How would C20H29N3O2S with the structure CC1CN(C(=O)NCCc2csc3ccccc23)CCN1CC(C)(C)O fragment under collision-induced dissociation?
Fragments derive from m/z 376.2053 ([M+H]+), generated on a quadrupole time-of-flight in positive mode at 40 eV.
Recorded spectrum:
- STRONG [over 30%]: 155.155 [C9H19N2+]; 173.165 [C9H21N2O+]
- MEDIUM [5 to 30%]: 84.082 [C5H10N+]; 98.097 [C6H12N+]; 100.113 [C6H14N+]; 140.131 [C8H16N2+]; 161.042 [C10H9S+]
- WEAK [up to 5%]: 86.097 [C5H12N+]; 98.085 [C5H10N2+]; 99.093 [C5H11N2+]; 112.113 [C7H14N+]; 126.128 [C8H16N+]; 139.087 [C7H11N2O+]; 181.134 [C10H17N2O+]; 199.145 [C10H19N2O2+]; 287.122 [C16H19N2OS+]
Collision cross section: 182.4
